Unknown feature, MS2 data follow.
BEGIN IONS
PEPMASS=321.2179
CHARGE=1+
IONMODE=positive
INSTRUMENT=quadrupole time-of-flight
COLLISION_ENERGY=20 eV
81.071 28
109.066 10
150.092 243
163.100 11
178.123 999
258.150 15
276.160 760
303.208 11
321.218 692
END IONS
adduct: [M+H]+
formula: C18H28N2O3
smiles: COc1ccc(C(CN(C)C)NC(=O)C2CCC(O)CC2)cc1
